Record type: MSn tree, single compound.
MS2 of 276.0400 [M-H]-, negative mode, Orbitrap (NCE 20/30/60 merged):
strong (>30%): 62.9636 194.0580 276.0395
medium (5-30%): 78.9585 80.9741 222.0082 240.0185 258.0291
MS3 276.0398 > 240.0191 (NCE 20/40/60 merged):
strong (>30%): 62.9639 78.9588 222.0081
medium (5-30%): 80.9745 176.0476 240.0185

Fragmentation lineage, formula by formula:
C6H16NO7P2- -(H4O2)-> C6H12NO5P2-
Formula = C6H17NO7P2
Class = Organic phosphonic acids and derivatives / Bisphosphonates
Smiles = C(CCCN)CC(O)(P(=O)(O)O)P(=O)(O)O
Name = Neridronic acid
